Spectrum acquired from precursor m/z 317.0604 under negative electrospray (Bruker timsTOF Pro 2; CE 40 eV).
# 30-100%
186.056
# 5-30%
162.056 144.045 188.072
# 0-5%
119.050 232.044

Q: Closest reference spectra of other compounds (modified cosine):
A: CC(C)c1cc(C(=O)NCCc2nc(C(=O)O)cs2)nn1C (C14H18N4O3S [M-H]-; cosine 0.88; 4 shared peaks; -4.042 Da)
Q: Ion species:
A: [M-H]-
Q: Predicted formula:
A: C15H14N2O4S
Q: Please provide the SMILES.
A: O=C(NCCc1nc(C(=O)O)cs1)c1ccc2c(c1)CCO2
